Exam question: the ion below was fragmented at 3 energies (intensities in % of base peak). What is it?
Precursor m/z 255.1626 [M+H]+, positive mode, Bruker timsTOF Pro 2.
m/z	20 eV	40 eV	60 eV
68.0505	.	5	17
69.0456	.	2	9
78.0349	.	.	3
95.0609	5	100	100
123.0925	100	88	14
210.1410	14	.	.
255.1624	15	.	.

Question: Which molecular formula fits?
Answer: C12H19FN4O
Question: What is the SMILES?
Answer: C1(C(N)=O)CC(F)CN1CCc1cnn(CC)c1
